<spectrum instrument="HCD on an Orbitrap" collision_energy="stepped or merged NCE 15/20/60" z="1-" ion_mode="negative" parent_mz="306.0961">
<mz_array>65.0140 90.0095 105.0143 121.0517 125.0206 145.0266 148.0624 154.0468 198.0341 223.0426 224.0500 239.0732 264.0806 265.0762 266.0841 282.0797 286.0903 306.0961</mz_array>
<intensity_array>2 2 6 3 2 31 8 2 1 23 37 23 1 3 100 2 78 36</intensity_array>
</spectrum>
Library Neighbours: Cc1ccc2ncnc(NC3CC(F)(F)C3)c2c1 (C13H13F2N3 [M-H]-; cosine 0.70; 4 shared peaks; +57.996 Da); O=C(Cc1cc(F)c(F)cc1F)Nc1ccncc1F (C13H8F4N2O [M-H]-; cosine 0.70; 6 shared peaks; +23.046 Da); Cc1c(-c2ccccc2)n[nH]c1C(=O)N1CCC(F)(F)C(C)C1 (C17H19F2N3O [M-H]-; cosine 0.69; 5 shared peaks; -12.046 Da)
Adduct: [M-H]-
Candidate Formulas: C9H15F2N7OS (+2.2 ppm), C14H12F3N5 (-3.6 ppm), C9H18N5O5P (-3.8 ppm), C7H17F3N5O3P (+4.1 ppm); 19 CHNOPSFCl formulas within 5 ppm
Formula: C14H12F3N5
Fragments: 286.0903 C14H10F2N5-, 266.0841 C14H9FN5-, 145.0266 C7H4F3-
Smiles: Cn1ncc2c(NCCc3ccc(F)c(F)c3F)ncnc21
